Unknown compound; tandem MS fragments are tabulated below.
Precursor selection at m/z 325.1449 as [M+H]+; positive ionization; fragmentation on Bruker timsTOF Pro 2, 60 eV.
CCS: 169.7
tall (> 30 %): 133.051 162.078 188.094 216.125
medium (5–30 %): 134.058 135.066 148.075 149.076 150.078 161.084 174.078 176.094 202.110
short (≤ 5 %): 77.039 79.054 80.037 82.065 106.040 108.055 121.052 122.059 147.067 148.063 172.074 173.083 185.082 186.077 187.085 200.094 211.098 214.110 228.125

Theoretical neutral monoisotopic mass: 324.1368. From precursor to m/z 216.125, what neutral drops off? C2H7NO2S. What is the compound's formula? C13H20N6O2S. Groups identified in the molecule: aniline nitrogen; sulfonamide; piperidine; pyrazole; pyrimidine. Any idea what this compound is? N-[(1-{1-methyl-1H-pyrazolo[3,4-d]pyrimidin-4-yl}piperidin-3-yl)methyl]methanesulfonamide. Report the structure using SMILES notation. S(C)(=O)(=O)NCC1CCCN(c2ncnc3c2cnn3C)C1.
